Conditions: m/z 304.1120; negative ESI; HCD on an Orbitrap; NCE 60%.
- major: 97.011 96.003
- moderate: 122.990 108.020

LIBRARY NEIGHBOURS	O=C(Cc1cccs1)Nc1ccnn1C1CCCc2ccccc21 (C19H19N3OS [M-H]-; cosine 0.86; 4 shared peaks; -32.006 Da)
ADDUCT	[M-H]-
FORMULA	C15H19N3O2S
FRAGMENTS	97.011 C5H5S-, 96.003 C5H4S-
SMILES	C(=O)(Cc1cccs1)Nc1cnn(CC2CCOCC2)c1
